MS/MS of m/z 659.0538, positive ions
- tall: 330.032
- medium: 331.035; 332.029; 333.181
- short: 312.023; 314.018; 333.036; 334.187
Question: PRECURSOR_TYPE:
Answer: [2M+H]+
Question: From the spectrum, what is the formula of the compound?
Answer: C12H12ClN3O4S
Question: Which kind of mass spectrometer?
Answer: Bruker timsTOF Pro 2
Question: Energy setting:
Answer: 20 eV
Question: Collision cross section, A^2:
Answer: 236.5
